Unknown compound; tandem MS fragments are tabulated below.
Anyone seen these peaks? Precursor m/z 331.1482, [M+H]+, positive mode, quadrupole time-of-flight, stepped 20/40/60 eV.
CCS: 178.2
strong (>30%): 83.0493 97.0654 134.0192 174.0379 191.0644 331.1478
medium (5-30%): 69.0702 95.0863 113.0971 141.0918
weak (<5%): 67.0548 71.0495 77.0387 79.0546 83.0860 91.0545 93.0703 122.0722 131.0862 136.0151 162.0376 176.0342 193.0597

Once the [M+H]+ adduct is accounted for, M = 331.1482 - 1.0073 = 330.1409 Da.
Taking C18H22N2O2S from the 59 candidates at 10 ppm (+2.2 ppm error, RDBE 9).
Sub-formulas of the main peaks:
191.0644 C10H11N2S+, loss of C8H12O2
174.0379 C10H8NS+, loss of C8H15NO2
141.0918 C8H13O2+, loss of C10H10N2S
97.0654 C6H9O+, loss of C12H14N2OS
83.0493 C5H7O+, loss of C13H16N2OS
The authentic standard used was 2-(oxan-4-yl)-N-[(4-phenyl-1,3-thiazol-2-yl)methyl]propanamide, C18H22N2O2S, SMILES CC(C(=O)NCc1nc(-c2ccccc2)cs1)C1CCOCC1.
